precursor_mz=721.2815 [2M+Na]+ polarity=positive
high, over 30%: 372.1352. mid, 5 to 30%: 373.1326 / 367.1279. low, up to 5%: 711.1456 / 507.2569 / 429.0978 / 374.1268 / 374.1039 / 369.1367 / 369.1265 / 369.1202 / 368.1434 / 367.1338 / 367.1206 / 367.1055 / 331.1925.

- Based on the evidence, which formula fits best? C17H23N3O3S
- MS2 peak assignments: 372.1352 C17H23N3NaO3S+
- Which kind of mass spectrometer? Bruker timsTOF Pro 2
- CE: 20 eV
- Collision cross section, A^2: 273.5
